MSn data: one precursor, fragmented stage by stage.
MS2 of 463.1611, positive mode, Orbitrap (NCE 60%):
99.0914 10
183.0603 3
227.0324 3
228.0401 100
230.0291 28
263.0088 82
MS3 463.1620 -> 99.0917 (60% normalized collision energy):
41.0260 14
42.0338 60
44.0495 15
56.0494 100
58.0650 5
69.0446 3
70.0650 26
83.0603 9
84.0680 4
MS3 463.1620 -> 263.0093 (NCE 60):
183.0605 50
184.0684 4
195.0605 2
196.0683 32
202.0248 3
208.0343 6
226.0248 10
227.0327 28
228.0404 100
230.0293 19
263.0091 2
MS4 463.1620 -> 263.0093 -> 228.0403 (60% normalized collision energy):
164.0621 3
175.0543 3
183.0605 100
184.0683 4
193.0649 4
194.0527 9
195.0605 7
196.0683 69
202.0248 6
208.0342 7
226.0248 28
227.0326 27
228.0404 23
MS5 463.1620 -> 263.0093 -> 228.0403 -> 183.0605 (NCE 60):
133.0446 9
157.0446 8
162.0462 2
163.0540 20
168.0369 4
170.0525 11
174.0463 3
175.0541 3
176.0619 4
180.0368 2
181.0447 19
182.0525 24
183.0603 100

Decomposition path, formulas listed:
C24H29ClFN2O2S+ -(C19H18ClFO2S)-> C5H11N2+
C24H29ClFN2O2S+ -(C10H20N2O2)-> C14H9ClFS+ -(Cl)-> C14H9FS+ -(CHS)-> C13H8F+
In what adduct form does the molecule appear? [M+H]+
Which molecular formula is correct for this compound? C24H28ClFN2O2S
Structure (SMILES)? Fc1ccc2c(c1)Sc1ccc(Cl)cc1CC2N1CCN(CCC2OCCCO2)CC1
